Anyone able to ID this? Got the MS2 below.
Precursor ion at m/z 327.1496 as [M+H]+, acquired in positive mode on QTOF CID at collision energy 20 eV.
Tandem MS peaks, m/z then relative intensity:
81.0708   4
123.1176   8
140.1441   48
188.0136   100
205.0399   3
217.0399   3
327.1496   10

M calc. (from [M+H]+): 327.1496 - 1.0073 = 326.1423 Da
42 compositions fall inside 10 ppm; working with C14H22N4O3S (+3.3 ppm; RDBE 6).
Candidate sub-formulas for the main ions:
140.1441 C9H18N+, loss of C5H5N3O3S
123.1176 C9H15+, loss of C5H8N4O3S
81.0708 C6H9+, loss of C8H14N4O3S
Fragment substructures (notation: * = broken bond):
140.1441 *NC1CC1C1CCCCC1
123.1176 *C1CC1C1CCCCC1
81.0708 *C1CCCCC1
With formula C14H22N4O3S, the structure that explains the spectrum is Cn1ncc(C(=O)NC2CC2C2CCCCC2)c1S(N)(=O)=O.
